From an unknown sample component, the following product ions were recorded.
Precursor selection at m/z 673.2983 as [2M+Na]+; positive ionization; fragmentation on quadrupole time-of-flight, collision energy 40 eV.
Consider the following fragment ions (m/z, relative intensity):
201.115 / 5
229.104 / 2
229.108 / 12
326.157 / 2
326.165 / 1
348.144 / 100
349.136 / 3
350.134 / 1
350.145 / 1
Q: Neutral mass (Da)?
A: 325.1539
Q: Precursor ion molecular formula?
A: C34H38N10NaO4+
Q: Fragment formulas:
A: 348.144 C17H19N5NaO2+, 229.108 C12H13N4O+
Q: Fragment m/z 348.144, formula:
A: C17H19N5NaO2+
Q: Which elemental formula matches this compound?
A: C17H19N5O2
Q: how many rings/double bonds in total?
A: 11
Q: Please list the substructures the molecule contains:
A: amide, nitrile, pyrrolidine, furan
Q: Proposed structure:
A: Cc1nnc(N2CCCC2C(=O)NCc2ccco2)c(C#N)c1C
